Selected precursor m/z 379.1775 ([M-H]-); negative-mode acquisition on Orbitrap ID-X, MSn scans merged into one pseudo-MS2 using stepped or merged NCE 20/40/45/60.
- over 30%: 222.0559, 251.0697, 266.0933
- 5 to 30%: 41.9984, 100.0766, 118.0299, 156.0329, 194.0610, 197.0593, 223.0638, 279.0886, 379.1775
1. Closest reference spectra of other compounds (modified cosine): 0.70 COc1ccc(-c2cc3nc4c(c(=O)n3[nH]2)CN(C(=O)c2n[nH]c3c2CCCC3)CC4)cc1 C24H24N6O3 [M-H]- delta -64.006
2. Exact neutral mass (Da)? 380.1848
3. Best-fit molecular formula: C21H24N4O3
4. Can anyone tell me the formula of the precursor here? C21H23N4O3-
5. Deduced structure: COc1ccc(-c2cc3nc4c(c(=O)n3[nH]2)CN(C(=O)CC(C)C)CC4)cc1
